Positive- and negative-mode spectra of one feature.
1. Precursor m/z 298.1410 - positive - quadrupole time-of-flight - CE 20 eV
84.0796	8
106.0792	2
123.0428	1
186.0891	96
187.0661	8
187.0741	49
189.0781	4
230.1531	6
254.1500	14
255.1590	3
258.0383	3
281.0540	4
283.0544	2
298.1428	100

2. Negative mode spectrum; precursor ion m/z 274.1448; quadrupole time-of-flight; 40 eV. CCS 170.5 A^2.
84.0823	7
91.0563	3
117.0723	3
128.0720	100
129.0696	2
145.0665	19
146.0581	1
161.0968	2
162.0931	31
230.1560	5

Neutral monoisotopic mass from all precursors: 275.1518 from 298.1410 as [M+Na]+; 275.1521 from 274.1448 as [M-H]-.
Question: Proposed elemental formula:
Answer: C16H21NO3
Question: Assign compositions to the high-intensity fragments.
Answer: from the [M-H]- precursor, 230.1560 C15H20NO-; 162.0931 C10H12NO-; 145.0665 C10H9O-; 128.0720 C6H10NO2-; 84.0823 C5H10N-
Question: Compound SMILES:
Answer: c1ccccc1CC(C)C(=O)NC(C)(C(=O)O)C1CC1
